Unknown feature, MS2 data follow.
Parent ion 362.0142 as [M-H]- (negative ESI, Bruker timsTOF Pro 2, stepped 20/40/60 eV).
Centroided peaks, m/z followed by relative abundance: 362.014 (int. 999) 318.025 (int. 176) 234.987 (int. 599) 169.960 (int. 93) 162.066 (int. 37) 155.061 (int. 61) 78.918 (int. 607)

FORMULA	C15H14BrN3O3
NAME	1-[1-(3-bromophenyl)-5-methyl-1H-pyrazole-4-amido]cyclopropane-1-carboxylic acid
SMILES	Cc1c(C(=O)NC2(C(=O)O)CC2)cnn1-c1cccc(Br)c1
